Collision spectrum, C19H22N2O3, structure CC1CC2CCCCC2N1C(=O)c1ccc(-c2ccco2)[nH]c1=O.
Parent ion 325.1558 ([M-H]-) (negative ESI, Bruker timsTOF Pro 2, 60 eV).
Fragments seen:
160.0374 9
158.0253 36 C9H4NO2-
132.0786 14
132.0451 100 C8H6NO-
131.0377 36 C8H5NO-
130.0284 25 C8H4NO-
118.0296 11
115.0403 10
103.0440 10 C7H5N-
103.0390 13
102.0355 24
